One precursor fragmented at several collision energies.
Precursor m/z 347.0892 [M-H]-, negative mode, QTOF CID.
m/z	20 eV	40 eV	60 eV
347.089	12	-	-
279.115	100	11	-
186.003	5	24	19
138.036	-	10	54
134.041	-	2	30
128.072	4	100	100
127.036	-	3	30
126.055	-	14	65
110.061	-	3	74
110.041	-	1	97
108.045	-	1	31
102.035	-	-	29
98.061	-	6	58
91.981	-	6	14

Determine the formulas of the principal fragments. 186.003 C7H5FNO2S-; 128.072 C6H10NO2-; 127.036 C7H5F2-; 126.055 C6H8NO2-; 110.061 C6H8NO-; 108.045 C6H6NO-; 98.061 C5H8NO-; 91.981 CH2NO2S-. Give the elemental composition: C14H18F2N2O4S. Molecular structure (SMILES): NC(=O)C1(CNS(=O)(=O)Cc2c(F)cccc2F)CCOCC1.
